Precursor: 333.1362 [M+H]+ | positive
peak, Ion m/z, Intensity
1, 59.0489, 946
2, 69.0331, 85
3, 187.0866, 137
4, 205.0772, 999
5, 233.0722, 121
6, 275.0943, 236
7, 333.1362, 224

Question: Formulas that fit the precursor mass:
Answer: C10H25ClN4O4S (+1.3 ppm), C16H17FN4O3 (+1.4 ppm), C13H24ClF3N2S (-3.5 ppm), C12H21F4N2O2P (+3.8 ppm); 29 CHNOPSFCl formulas within 5 ppm
Question: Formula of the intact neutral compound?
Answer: C16H17FN4O3
Question: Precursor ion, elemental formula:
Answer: C16H18FN4O3+
Question: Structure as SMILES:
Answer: COC(C)c1noc(COc2ccc(F)cc2-c2ccnn2C)n1
Question: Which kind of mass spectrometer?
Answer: Orbitrap ID-X
Question: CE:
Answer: NCE 20
